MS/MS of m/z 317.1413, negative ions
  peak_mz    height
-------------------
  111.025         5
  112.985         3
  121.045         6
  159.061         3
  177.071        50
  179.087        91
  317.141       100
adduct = [M-H]-
candidate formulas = C8H23FN6O4S (+0.1 ppm), C12H24F2O7 (-1.4 ppm), C16H19FN4O2 (-2.0 ppm), C8H21ClF2N8O (-2.9 ppm), C18H23ClN2O (-4.1 ppm); 21 CHNOPSFCl formulas within 5 ppm
formula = C16H19FN4O2
fragments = 121.045 C8H6F-
smiles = CCn1cnnc1NC(=O)C1(c2cccc(F)c2)CCOCC1
instrument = Orbitrap ID-X
collision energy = merged NCE 20/30/60
